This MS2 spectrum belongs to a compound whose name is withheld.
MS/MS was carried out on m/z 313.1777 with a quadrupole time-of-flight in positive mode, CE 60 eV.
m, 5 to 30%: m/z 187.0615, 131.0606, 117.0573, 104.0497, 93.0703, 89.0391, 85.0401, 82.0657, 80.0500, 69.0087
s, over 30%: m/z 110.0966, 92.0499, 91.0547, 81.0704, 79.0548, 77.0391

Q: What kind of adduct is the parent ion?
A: [M+H]+
Q: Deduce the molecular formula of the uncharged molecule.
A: C16H20N6O
Q: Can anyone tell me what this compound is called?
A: 8-amino-N-(2-phenyl-2H-1,2,3-triazol-4-yl)-6-azaspiro[3.4]octane-6-carboxamide
Q: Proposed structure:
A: NC1CN(C(=O)Nc2cnn(-c3ccccc3)n2)CC12CCC2
